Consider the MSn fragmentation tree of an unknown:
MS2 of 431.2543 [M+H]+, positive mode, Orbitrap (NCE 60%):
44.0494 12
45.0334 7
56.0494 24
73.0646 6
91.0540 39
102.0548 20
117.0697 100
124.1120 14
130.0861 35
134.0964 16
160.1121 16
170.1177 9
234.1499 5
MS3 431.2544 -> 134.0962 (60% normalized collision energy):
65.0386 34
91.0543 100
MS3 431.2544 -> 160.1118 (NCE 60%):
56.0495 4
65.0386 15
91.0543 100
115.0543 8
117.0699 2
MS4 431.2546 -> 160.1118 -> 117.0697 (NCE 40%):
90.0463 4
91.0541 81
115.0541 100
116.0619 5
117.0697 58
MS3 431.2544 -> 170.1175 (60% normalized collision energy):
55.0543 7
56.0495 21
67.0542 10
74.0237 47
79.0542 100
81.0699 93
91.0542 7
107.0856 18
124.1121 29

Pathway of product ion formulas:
C24H35N2O5+ -(C15H23NO5)-> C9H12N+
C24H35N2O5+ -(C13H21NO5)-> C11H14N+ -(C2H5N)-> C9H9+
C24H35N2O5+ -(C15H19NO3)-> C9H16NO2+
Question: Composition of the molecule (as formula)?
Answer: C24H34N2O5
Question: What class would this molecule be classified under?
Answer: Organic acids and derivatives > Carboxylic acids and derivatives > Amino acids, peptides, and analogues
Question: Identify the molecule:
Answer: trandolapril
Question: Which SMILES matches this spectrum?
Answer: CCOC(=O)C(CCc1ccccc1)NC(C)C(=O)N1C(C(=O)O)CC2CCCCC21
